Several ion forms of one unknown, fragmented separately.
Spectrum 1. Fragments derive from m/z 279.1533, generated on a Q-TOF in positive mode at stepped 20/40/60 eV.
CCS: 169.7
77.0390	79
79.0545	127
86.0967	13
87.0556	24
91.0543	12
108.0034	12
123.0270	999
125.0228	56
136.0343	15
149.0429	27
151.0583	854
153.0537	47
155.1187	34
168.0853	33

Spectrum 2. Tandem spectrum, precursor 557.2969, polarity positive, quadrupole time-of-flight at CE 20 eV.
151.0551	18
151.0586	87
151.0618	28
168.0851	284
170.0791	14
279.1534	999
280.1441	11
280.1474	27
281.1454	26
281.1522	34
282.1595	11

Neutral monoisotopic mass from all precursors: 278.1460 from 279.1533 as [M+H]+; 278.1448 from 557.2969 as [2M+H]+.
Molecular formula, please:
C15H22N2OS
Fragment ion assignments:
from the [2M+H]+ precursor, 279.1534 C15H23N2OS+; 168.0851 C9H14NS+; 151.0586 C9H11S+
What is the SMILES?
C(CSc1ccc(C)cc1)NC(=O)NC1CCCC1
